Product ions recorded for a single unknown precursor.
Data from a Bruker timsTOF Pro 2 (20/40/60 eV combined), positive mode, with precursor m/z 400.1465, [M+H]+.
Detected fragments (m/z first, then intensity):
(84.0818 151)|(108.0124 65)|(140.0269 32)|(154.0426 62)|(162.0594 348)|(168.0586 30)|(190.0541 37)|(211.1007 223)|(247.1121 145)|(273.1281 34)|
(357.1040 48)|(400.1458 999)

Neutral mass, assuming [M+H]+: 400.1465 - 1.0073 = 399.1392 Da.
formula_candidates=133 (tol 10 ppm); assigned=C18H26ClN3O3S; error=+2.2 ppm; rdbe=7
Here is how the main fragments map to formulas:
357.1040 C16H22ClN2O3S+, loss of C2H5N
211.1007 C11H16ClN2+, loss of C7H11NO3S
162.0594 C6H12NO2S+, loss of C12H15ClN2O
108.0124 C2H6NO2S+, loss of C16H21ClN2O
84.0818 C5H10N+, loss of C13H17ClN2O3S; tetrahydropyridinium (piperidine type)
Substructure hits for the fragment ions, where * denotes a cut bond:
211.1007 *N1CCCN(c2ccccc2Cl)CC1
162.0594 *C1CCN(S(C)(=O)=O)CC1
84.0818 *C1CCN(*)CC1
Compound: C1CN(C(=O)C2CCN(S(C)(=O)=O)CC2)CCCN1c1ccccc1Cl; Formula: C18H26ClN3O3S
